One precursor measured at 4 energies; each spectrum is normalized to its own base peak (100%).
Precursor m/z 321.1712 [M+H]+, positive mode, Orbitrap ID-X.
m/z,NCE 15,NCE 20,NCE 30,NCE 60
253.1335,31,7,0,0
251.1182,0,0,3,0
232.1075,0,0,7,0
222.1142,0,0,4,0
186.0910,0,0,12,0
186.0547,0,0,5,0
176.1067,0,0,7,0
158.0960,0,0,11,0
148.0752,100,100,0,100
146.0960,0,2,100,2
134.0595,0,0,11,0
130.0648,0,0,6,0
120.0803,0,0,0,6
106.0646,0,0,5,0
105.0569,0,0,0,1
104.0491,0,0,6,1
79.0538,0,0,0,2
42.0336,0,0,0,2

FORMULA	C19H20N4O
SMILES	c1cc(C(=O)Nc2ccc(Cn3ccnc3)cc2)ccc1N(C)C
NAME	4-(dimethylamino)-N-[4-(1H-imidazol-1-ylmethyl)phenyl]benzamide
